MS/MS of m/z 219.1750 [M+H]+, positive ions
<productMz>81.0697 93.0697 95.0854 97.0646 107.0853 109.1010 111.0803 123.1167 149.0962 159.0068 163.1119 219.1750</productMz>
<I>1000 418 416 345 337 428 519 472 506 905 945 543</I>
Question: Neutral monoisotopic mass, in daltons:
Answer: 218.1671
Question: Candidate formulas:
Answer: C12H23FO2 (-2.2 ppm), C15H22O (+3.0 ppm)
Question: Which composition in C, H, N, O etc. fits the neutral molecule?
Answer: C15H22O
Question: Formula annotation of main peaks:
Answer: 163.1119 C11H15O+, 149.0962 C10H13O+, 123.1167 C9H15+, 111.0803 C7H11O+, 109.1010 C8H13+, 95.0854 C7H11+, 93.0697 C7H9+, 81.0697 C6H9+
Question: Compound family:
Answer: Prenol lipids / Sesquiterpenoids
Question: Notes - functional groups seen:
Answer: ketone
Question: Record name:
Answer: Nootkatone
Question: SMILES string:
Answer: C=C(C)C1CCC2=CC(=O)CC(C)C2(C)C1
Question: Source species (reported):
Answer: Cyperus rotundus, Citrus maxima, Alpinia oxyphylla, Juniperus communis, among others
Question: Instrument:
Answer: Orbitrap ID-X
Question: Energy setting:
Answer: 30% (normalized)
